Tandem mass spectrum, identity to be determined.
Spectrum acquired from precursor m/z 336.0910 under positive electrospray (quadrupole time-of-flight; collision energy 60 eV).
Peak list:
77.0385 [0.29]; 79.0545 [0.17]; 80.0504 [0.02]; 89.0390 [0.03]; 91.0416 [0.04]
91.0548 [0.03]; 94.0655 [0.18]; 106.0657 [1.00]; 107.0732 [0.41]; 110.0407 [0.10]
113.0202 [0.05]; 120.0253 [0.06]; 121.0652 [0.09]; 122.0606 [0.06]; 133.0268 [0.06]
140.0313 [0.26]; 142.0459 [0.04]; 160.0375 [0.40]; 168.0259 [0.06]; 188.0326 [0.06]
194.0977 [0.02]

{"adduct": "[M+H]+", "formula": "C16H17NO5S", "smiles": "COc1ccc(CC(=O)O)cc1S(=O)(=O)Nc1ccc(C)cc1"}
